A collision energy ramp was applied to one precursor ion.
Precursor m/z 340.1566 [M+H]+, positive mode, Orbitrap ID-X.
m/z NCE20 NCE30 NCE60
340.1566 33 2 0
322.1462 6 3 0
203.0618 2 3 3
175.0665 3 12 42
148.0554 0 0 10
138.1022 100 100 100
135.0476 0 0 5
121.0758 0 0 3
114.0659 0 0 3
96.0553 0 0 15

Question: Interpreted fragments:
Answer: 175.0665 C10H8FN2+, 138.1022 C7H12N3+, 96.0553 C4H6N3+
Question: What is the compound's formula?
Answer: C18H18FN5O
Question: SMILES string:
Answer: O=C(Cc1ccn(-c2ccc(F)cc2)n1)Nc1cc2n(n1)CCCC2
